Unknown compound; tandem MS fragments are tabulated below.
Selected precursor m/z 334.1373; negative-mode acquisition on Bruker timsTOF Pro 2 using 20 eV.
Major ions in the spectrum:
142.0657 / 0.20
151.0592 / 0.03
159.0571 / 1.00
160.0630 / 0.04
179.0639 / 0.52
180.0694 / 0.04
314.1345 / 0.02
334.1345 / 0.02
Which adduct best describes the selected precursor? [M-H]-. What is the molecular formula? C17H19F2N3O2. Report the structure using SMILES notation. O=C(NCCc1ccc2ccccc2n1)N1CC(F)(F)CC1CO.
